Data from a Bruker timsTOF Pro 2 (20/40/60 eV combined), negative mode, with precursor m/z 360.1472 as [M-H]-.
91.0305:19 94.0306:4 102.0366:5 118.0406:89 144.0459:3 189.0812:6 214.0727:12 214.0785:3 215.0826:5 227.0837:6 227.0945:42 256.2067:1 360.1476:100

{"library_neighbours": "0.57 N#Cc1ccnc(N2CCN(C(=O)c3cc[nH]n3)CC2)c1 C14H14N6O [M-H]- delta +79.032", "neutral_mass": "361.1539", "formula": "C20H19N5O2", "smiles": "CC(NC(=O)CCc1ncc(-c2ccccc2)o1)c1nnc2ccccn12"}
